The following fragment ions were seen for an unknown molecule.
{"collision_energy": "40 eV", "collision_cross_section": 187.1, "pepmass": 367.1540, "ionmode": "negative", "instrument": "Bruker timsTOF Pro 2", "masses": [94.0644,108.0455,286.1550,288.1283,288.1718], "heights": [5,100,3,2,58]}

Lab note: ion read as [M+Cl]-, so M = 367.1540 - 34.9694 = 332.1846 Da.
Elemental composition C17H24N4O3 (-0.7 ppm, RDBE 8), picked from 25 formulas within 10 ppm.
Fragment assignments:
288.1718 C16H22N3O2-, loss of CH2ClNO
286.1550 C16H20N3O2-, loss of CH4ClNO
108.0455 C6H6NO-, loss of C11H18ClN3O2
94.0644 C6H8N-, loss of C11H16ClN3O3
What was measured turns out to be O=C(NCc1cn(C2CC2)c(=O)[nH]c1=O)C12CCCCC1NCC2, i.e. C17H24N4O3.
